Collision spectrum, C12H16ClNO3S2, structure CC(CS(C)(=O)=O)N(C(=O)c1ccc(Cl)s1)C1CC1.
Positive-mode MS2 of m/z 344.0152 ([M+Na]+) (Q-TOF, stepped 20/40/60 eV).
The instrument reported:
Ion m/z;Relative intensity
121.0111;4
122.0192;7
144.9510;24
156.9874;8
184.9819;3
242.0408;100
344.0153;100
CCS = 174.1
